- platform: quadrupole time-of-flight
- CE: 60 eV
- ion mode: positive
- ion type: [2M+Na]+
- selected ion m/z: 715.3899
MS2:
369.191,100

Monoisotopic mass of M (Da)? 346.2005. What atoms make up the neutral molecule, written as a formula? C18H26N4O3. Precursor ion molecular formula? C36H52N8NaO6+.
